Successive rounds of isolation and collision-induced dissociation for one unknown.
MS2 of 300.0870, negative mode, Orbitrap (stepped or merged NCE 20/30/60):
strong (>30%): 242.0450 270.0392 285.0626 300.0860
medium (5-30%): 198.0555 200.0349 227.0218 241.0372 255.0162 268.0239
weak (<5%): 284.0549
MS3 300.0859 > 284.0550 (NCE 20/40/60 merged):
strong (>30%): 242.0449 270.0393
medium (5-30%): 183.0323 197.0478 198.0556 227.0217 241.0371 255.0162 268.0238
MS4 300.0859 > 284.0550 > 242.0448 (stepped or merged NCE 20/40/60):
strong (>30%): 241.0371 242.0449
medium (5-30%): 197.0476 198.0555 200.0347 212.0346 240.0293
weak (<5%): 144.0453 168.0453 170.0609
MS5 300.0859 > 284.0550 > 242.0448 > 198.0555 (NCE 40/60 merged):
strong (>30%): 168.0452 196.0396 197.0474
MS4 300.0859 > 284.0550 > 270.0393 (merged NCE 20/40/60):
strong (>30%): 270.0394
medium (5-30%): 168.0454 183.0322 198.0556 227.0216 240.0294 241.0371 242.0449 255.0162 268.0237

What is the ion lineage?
C16H14NO5- -(CH4)-> C15H10NO5- -(C2H2O)-> C13H8NO4- -(CO2)-> C12H8NO2-
C16H14NO5- -(CH4)-> C15H10NO5- -(CH2)-> C14H8NO5-
Question: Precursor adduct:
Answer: [M-H]-
Question: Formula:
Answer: C16H15NO5
Question: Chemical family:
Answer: Quinolines and derivatives / Benzoquinolines
Question: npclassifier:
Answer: Alkaloids / Anthranilic acid alkaloids
Question: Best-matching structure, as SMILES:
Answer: COc1cc2c(c(O)c1OC)c(=O)c1cccc(O)c1n2C
Question: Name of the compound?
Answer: 1,5-dihydroxy-2,3-dimethoxy-10-methyl-9-acridone
Question: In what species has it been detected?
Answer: Pleiospermium alatum, Glycosmis angustifolia, Glycosmis pentaphylla
